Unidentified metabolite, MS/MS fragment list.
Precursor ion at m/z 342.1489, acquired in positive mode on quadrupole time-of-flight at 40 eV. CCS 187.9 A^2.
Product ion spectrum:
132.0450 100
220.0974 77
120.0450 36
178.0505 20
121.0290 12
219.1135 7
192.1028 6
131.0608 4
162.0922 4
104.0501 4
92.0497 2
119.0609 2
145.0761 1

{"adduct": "[M+H]+", "formula": "C15H23N3O4S", "smiles": "c1(C(=O)N=S(C)(=O)N(C)C)ccc(NC(=O)COC(C)C)cc1", "name": "N-[(dimethylamino)(methyl)oxo-lambda6-sulfanylidene]-4-[2-(propan-2-yloxy)acetamido]benzamide"}
